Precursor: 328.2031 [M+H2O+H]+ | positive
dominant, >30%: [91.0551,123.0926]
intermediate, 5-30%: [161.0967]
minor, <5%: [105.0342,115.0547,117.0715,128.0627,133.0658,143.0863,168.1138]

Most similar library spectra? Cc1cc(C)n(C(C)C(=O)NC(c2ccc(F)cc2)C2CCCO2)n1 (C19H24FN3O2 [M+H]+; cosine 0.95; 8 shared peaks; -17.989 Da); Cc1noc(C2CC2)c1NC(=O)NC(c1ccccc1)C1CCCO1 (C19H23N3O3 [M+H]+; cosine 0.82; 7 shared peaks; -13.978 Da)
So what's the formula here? C19H23N3O
Give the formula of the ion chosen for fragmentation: C19H26N3O2+
Annotated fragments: 123.0926 C7H11N2+; 117.0715 C9H9+; 105.0342 C7H5O+; 91.0551 C7H7+
Functional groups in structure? amide; aniline nitrogen; benzene ring; pyridine; pyrrolidine
Exam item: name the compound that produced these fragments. 5-methyl-N-[(6-methylpyridin-3-yl)methyl]-2-(pyrrolidin-1-yl)benzamide
Translate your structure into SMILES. c1cc(C)ncc1CNC(=O)c1cc(C)ccc1N1CCCC1
Which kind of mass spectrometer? Bruker timsTOF Pro 2
Collision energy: 40 eV
Collision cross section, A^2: 182.9
